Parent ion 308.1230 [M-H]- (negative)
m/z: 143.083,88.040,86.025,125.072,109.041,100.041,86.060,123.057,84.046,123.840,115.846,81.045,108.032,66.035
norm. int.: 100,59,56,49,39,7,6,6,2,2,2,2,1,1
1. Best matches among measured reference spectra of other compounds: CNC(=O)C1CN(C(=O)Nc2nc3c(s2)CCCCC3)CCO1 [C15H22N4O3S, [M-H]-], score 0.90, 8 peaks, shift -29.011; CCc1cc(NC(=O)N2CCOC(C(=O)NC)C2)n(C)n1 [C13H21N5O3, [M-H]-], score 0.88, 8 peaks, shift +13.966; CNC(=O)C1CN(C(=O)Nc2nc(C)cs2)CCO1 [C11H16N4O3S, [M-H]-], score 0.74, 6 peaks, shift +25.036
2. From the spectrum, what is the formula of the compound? C12H18F3N3O3
3. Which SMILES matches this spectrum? CNC(=O)C1CN(C(=O)NCC2(C(F)(F)F)CC2)CCO1
4. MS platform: Bruker timsTOF Pro 2
5. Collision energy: 40 eV
6. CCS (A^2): 164.6
